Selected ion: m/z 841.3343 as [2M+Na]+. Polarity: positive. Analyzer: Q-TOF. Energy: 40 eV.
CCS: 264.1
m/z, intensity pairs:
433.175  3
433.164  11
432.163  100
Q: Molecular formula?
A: C19H22F3N5O2
